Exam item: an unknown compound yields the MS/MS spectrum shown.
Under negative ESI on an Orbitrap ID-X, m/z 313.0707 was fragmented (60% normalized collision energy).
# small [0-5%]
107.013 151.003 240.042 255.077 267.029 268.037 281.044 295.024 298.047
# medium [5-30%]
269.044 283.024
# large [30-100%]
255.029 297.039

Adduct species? [M-H]-
Product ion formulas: 297.039 C16H9O6-, 283.024 C15H7O6-, 269.044 C15H9O5-, 268.037 C15H8O5-, 255.029 C14H7O5-
What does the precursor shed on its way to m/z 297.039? CH4
Deduce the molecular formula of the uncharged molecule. C17H14O6
Likely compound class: Phenylpropanoids and polyketides / Flavonoids
State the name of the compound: Velutin
Tentative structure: COc1cc(O)c2c(=O)cc(-c3ccc(O)c(OC)c3)oc2c1
Natural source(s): Lethedon tannensis, Artemisia gmelinii and 12 more
